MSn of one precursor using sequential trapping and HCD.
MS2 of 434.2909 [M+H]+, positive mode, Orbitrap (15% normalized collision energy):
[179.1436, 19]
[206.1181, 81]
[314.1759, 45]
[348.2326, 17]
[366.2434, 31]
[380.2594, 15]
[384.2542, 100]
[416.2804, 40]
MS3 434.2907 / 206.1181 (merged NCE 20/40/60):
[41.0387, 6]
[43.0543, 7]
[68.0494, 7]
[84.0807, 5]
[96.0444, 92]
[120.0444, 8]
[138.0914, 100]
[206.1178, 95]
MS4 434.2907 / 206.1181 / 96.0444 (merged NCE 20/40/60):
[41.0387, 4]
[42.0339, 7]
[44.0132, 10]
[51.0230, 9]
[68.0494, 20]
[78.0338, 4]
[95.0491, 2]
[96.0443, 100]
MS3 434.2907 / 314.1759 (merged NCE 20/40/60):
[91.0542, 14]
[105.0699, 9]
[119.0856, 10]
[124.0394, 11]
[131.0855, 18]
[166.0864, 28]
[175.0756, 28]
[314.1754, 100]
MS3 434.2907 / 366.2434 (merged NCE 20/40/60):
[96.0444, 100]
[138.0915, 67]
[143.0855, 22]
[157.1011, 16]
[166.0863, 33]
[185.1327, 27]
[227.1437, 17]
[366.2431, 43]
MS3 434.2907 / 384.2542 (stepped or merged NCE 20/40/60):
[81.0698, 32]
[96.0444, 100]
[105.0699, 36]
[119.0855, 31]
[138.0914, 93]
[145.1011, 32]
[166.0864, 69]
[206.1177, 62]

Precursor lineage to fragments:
C25H40NO5+, minus C6H16O2 gives C19H24NO3+
C25H40NO5+, minus CH8O3 gives C24H32NO2+
C25H40NO5+, minus CH6O2 gives C24H34NO3+
1. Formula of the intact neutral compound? C25H39NO5
2. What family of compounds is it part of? Alkaloids and derivatives > Cytochalasans > Aspochalasins
3. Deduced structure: C1C(=O)C23C(=O)NC(CC(C)C)C2C(C)C(C)=CC3C=C(C)CCC(O)C(O)C1OC
4. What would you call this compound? Flavichalasine F
